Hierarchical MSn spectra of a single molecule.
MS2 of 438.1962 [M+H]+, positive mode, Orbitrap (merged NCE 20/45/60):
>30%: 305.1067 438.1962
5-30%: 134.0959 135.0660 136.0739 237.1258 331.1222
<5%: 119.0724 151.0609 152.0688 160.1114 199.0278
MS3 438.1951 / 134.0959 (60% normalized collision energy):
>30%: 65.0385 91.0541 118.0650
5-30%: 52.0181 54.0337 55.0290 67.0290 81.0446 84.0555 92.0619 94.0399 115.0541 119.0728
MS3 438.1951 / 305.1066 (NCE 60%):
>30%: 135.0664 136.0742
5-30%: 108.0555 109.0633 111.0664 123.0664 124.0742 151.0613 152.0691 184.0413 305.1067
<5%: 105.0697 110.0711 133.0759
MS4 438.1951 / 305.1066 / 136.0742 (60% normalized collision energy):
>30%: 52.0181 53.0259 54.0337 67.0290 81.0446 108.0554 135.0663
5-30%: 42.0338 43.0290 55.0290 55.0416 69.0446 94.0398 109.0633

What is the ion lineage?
C23H28N5O2S+, minus C14H16N4O2S gives C9H12N+
C23H28N5O2S+, minus C9H11N gives C14H17N4O2S+, minus C8H9O2S gives C6H8N4+
Question: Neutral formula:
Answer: C23H27N5O2S
Question: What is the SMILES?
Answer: Cc1cccc(N2CCN(c3ncc(S(=O)(=O)c4ccc(C)c(C)c4)c(N)n3)CC2)c1
